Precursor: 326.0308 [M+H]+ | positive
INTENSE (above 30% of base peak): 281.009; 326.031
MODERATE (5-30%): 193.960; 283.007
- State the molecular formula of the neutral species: C13H13BrFN3O
- How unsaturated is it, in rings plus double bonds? 8
- Structure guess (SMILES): N#Cc1ccc(Br)c(CN2CC(F)CC2C(N)=O)c1
- Which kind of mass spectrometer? Bruker timsTOF Pro 2
- Collision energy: 20 eV
- Collision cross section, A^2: 162.1
